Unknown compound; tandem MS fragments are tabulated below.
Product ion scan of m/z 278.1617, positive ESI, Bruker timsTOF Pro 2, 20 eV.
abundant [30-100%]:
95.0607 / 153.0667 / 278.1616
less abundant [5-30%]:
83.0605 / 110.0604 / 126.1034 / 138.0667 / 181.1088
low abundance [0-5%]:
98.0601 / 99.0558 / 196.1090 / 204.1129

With [M+H]+ as the ion type, we get M = 278.1617 - 1.0073 = 277.1544.
Filtering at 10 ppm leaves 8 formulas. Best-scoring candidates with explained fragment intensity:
C13H19N5O2 +2.0 ppm, 100%
C10H20FN5O3 -2.1 ppm, 89%
C8H20ClN9 +5.1 ppm, 100%
NOTE: C13H19N5O2 and C8H20ClN9 tie on coverage -> reporting C13H19N5O2 (+2.0 ppm, RDBE 7)
Fragment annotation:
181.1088 C8H13N4O+, loss of C5H7NO
153.0667 C7H9N2O2+, loss of C6H11N3
126.1034 C6H12N3+, loss of C7H8N2O2
110.0604 C6H8NO+, loss of C7H12N4O
95.0607 C5H7N2+, loss of C8H13N3O2
Here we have 1-[(3,5-dimethyl-1,2-oxazol-4-yl)methyl]-3-methyl-3-[(1-methyl-1H-pyrazol-4-yl)methyl]urea, C13H19N5O2, whose SMILES is Cc1noc(C)c1CNC(=O)N(C)Cc1cnn(C)c1.
